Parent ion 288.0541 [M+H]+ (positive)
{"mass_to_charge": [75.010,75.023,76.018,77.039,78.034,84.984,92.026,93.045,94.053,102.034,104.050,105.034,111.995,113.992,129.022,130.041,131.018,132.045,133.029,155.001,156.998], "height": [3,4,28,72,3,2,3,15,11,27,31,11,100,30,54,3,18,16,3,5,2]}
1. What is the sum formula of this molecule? C14H10ClN3O2
2. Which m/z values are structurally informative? 77.039 = phenyl
3. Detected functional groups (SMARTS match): amide; benzene ring; pyridine; aryl chloride
4. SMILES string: O=C(Cc1noc2ccccc12)Nc1ccc(Cl)cn1
5. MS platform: Bruker timsTOF Pro 2
6. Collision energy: 60 eV
7. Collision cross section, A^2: 162.8
